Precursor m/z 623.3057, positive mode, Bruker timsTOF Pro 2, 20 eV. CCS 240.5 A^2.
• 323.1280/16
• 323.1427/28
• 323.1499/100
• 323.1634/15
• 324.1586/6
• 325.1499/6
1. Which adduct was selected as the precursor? [2M+Na]+
2. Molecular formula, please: C16H20N4O2
